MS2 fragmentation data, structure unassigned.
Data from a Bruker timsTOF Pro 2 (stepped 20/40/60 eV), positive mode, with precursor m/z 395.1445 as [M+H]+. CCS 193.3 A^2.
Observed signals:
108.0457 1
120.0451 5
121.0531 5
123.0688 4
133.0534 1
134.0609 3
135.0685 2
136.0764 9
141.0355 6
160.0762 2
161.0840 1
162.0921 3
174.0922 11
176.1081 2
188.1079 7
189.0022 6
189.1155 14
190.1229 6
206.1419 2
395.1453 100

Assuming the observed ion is [M+H]+, M is 395.1445 - 1.0073 = 394.1372 Da.
Mass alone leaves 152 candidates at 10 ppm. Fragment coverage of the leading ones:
C20H19FN6S -0.9 ppm, 100%
C14H18F4N6O3 -1.1 ppm, 100%
C12H23N6O7P +1.6 ppm, 100%
C13H19N10O3P -1.8 ppm, 100%
C19H23FN2O4S +2.5 ppm, 100%
Explained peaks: C19H23FN2O4S ties C20H19FN6S. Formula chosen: C19H23FN2O4S (+2.5 ppm, RDBE 9).
Here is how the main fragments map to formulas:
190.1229 C12H16NO+, loss of C7H8FNO3S
189.0022 C7H6FO3S+, loss of C12H18N2O
Fragment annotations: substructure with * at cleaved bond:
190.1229 *CC1CCN(c2ccccc2OC)C1
189.0022 *S(=O)(=O)c1ccc(OC)cc1F
On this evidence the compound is 2-fluoro-4-methoxy-N-{[1-(2-methoxyphenyl)pyrrolidin-3-yl]methyl}benzene-1-sulfonamide (C19H23FN2O4S), SMILES COc1ccc(S(=O)(=O)NCC2CCN(c3ccccc3OC)C2)c(F)c1.
